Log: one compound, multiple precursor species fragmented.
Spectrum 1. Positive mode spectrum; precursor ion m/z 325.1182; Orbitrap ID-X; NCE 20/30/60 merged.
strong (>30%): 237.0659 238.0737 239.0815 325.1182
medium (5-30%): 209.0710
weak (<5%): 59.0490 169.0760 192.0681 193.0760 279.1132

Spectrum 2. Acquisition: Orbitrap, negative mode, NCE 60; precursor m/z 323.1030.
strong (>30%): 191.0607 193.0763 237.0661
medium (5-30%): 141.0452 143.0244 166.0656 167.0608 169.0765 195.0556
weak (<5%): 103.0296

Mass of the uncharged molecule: 324.1109 from 325.1182 as [M+H]+; 324.1103 from 323.1030 as [M-H]-.
Elemental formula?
C18H16N2O4
Fragment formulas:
from the [M-H]- precursor, 237.0661 C14H9N2O2-, 193.0763 C13H9N2-, 191.0607 C13H7N2-, 167.0608 C11H7N2-, 166.0656 C12H8N-
Compound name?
2-{[5-(5-cyanopyridin-3-yl)-2,3-dihydro-1-benzofuran-6-yl]oxy}-2-methylpropanoic acid
Please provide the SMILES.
CC(C)(Oc1cc2c(cc1-c1cncc(C#N)c1)CCO2)C(=O)O
